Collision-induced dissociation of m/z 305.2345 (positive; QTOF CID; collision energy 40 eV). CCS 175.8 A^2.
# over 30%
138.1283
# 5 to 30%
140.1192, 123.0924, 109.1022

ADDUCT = [M+H]+
FORMULA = C17H28N4O
GROUPS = amide; secondary amine; piperidine; pyrazole
SMILES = Cc1cc(CCNC(=O)C2NCCC3CCCCC32)nn1C
